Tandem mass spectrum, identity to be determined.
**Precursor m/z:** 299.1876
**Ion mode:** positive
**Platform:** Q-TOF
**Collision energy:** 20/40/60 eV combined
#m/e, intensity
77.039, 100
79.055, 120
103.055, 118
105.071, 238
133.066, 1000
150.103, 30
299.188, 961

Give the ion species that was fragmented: [M+H]+
Deduce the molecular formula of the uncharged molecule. C17H22N4O
Q: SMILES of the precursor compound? CCc1ccc(C(=O)N2CCCC(c3nncn3C)C2)cc1
